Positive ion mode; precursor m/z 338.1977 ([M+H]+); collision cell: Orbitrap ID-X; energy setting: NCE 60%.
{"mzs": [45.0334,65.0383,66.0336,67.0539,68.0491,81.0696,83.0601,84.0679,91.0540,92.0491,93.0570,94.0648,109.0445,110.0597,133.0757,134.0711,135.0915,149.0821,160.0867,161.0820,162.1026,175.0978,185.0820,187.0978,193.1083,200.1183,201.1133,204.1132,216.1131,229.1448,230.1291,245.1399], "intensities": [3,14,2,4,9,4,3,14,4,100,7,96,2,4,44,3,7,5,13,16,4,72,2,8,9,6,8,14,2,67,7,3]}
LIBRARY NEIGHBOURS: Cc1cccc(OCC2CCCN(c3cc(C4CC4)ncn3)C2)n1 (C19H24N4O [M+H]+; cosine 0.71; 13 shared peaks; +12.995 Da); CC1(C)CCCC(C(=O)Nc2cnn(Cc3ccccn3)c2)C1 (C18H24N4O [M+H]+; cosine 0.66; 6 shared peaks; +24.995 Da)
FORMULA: C19H23N5O
PRECURSOR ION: C19H24N5O+
FRAGMENTS: 229.1448 C13H17N4+; 175.0978 C9H11N4+; 133.0757 C8H9N2+; 94.0648 C6H8N+; 92.0491 C6H6N+
SMILES: C1CN(C(=O)c2cc(C)nc(C3CC3)n2)CCN1Cc1cccnc1
